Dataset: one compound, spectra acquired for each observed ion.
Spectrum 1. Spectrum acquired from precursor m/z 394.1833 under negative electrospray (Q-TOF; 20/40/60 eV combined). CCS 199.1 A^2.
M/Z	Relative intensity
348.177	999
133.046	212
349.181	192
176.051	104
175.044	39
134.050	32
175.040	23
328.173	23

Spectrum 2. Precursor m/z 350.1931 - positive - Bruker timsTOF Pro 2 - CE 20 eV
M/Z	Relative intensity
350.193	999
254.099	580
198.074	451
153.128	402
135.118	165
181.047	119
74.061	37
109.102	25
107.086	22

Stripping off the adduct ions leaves 349.1851 from 394.1833 as [M+HCOO]-, 349.1858 from 350.1931 as [M+H]+.
Which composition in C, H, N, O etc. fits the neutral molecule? C20H25F2NO2. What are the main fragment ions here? from the [M+HCOO]- precursor, 348.177 C20H24F2NO2-, 175.044 C10H6FNO-, 133.046 C9H6F-. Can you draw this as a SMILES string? O=C(NC1CCOC2(CCCCC2)C1)C1CC1c1ccc(F)cc1F. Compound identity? 2-(2,4-difluorophenyl)-N-{1-oxaspiro[5.5]undecan-4-yl}cyclopropane-1-carboxamide.
